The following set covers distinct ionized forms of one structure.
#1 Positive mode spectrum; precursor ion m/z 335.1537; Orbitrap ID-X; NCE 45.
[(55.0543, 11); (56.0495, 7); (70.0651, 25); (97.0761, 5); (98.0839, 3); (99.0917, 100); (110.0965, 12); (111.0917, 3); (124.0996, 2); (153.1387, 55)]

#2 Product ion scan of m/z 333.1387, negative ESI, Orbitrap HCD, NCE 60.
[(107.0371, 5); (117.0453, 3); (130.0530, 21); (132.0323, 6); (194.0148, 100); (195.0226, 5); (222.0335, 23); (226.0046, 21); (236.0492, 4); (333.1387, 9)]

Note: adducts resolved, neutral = 334.1464 from 335.1537 as [M+H]+; 334.1460 from 333.1387 as [M-H]-.
Give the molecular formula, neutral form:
C16H22N4O2S
Write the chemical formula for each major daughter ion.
from the [M+H]+ precursor, 153.1387 C9H17N2+, 110.0965 C7H12N+, 99.0917 C5H11N2+, 70.0651 C4H8N+, 55.0543 C4H7+
SMILES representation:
c1ccc2c(c1)NC(CN1CCN(CC3CC3)CC1)=NS2(=O)=O
